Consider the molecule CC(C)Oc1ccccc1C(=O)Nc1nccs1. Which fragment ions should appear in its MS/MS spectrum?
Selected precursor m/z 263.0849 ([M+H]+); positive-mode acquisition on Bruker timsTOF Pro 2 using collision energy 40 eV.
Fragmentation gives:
65.039:2, 93.034:13, 101.017:12, 121.029:100, 145.065:5
